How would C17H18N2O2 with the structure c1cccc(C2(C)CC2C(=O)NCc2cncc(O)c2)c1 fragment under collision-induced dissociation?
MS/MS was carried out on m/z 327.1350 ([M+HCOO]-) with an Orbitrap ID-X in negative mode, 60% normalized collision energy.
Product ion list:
Large: m/z 123.056, 149.035, 41.998, 121.040, 107.037, 94.029
Medium: m/z 131.086, 44.998
